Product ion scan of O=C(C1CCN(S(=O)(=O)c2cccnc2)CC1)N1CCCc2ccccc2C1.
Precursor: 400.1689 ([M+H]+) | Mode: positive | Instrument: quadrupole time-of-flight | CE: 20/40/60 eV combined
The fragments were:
78.034;28 / 105.070;34 / 131.086;20 / 148.112;42 / 171.023;24 / 225.070;37 / 400.169;100
